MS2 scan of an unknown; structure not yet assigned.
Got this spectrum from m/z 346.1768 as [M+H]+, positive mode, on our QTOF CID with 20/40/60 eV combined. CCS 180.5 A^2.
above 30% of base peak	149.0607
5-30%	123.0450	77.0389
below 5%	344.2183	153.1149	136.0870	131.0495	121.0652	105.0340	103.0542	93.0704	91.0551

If [M+H]+ is correct, the neutral compound is 346.1768 - 1.0073 = 345.1695 Da.
Mass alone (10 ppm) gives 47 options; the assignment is C18H23N3O4, error +1.9 ppm, RDBE 9.
Sub-formulas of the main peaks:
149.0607 C9H9O2+, loss of C9H15N3O2
123.0450 C7H7O2+, loss of C11H17N3O2
121.0652 C8H9O+, loss of C10H15N3O3
105.0340 C7H5O+, loss of C11H19N3O3
77.0389 C6H5+, loss of C12H19N3O4; phenyl
Substructures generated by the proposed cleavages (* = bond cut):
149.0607 *Cc1ccc2c(c1)OCCO2
Here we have [(2,3-dihydro-1,4-benzodioxin-6-yl)methyl][(3-methyl-1,2,4-oxadiazol-5-yl)(oxan-4-yl)methyl]amine, C18H23N3O4, whose SMILES is Cc1noc(C(NCc2ccc3c(c2)OCCO3)C2CCOCC2)n1.
